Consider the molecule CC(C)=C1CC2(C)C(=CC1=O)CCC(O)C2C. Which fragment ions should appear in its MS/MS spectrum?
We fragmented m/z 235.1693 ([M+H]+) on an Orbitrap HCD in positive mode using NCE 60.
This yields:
++ [5-30%] at m/z 43.018 [C2H3O+]; 69.070 [C5H9+]; 81.070 [C6H9+]; 123.080 [C8H11O+].
+++ [>30%] at m/z 55.054 [C4H7+]; 67.054 [C5H7+]; 79.054 [C6H7+]; 91.054 [C7H7+]; 93.070 [C7H9+]; 95.085 [C7H11+]; 105.070 [C8H9+]; 119.085 [C9H11+].
